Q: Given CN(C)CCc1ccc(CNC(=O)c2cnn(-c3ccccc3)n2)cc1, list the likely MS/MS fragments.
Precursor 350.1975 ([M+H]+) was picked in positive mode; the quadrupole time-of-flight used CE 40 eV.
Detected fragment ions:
91.055:11 C7H7+
115.055:26 C9H7+
117.071:100 C9H9+
132.081:4 C9H10N+
133.089:13 C9H11N+
172.051:45 C9H6N3O+
287.129:2 C18H15N4+
